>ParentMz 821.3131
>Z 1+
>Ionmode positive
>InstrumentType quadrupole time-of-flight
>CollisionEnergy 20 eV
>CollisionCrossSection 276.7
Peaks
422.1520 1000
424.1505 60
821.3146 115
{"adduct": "[2M+Na]+", "formula": "C21H25N3O3S"}
